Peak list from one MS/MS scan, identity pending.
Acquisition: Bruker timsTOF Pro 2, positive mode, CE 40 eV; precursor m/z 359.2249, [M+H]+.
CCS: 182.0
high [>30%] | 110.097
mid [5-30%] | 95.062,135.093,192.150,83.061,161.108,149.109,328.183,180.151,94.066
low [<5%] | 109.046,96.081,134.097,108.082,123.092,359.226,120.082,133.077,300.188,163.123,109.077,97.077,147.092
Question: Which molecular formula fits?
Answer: C20H27FN4O
Question: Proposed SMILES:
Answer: CN(CC1CCCN(C)C1c1cncn1C)C(=O)Cc1cccc(F)c1
